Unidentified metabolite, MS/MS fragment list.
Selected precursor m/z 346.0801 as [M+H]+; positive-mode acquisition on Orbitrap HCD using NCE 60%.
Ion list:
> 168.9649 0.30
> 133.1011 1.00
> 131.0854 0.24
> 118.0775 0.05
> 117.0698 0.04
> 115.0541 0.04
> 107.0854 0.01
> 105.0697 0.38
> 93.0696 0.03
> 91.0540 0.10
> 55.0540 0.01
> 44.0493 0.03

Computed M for [M+H]+: 346.0801 - 1.0073 = 345.0728
Allowing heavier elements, C18H20BrNO fits at 0.0 ppm (RDBE 9).
Fragments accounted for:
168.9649 C7H6Br+, loss of C11H15NO
133.1011 C10H13+, loss of C8H8BrNO
131.0854 C10H11+, loss of C8H10BrNO
105.0697 C8H9+, loss of C10H12BrNO
91.0540 C7H7+, loss of C11H14BrNO; benzyl/tropylium
Final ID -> Cc1ccc(C)c(C(C)NC(=O)Cc2ccc(Br)cc2)c1 | C18H20BrNO
